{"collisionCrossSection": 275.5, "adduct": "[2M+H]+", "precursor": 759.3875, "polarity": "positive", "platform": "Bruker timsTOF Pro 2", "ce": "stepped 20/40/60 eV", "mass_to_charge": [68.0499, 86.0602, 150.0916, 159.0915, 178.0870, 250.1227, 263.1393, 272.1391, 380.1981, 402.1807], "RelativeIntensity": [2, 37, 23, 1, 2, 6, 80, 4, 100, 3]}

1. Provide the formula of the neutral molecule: C22H25N3O3
2. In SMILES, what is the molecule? COc1ccc(C(CNC(=O)C2CC(O)CN2)c2c[nH]c3ccccc23)cc1
3. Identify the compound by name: 4-hydroxy-N-[2-(1H-indol-3-yl)-2-(4-methoxyphenyl)ethyl]pyrrolidine-2-carboxamide
